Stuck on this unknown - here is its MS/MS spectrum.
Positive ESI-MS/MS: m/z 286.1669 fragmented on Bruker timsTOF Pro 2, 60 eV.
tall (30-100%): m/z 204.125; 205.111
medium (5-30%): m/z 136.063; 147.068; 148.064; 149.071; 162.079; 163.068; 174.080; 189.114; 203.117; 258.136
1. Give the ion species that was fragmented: [M+H]+
2. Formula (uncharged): C15H19N5O
3. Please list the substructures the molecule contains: aniline nitrogen, pyrimidine
4. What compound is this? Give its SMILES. Nc1nc(C2CCCC2)ncc1-c1noc(C2CCC2)n1
